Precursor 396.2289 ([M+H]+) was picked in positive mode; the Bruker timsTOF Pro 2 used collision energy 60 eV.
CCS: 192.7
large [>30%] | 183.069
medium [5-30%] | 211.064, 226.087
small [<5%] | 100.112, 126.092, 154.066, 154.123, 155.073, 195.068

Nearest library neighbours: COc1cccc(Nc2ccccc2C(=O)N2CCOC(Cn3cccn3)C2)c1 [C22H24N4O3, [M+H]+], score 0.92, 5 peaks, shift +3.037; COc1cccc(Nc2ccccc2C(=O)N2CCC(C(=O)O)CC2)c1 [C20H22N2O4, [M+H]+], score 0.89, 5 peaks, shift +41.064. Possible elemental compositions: C14H31FN7O3P (+1.6 ppm), C23H29N3O3 (+1.9 ppm), C19H35ClFNO4 (-5.7 ppm), C28H29NO (-8.3 ppm); 53 CHNOPSFCl formulas within 10 ppm. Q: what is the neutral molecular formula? C23H29N3O3. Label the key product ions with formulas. 226.087 C14H12NO2+; 211.064 C13H9NO2+; 183.069 C12H9NO+; 154.123 C9H16NO+. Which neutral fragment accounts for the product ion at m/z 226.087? C9H18N2O. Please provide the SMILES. COc1ccc(Nc2ccccc2C(=O)NCCC(=O)N2CCCCCC2)cc1.
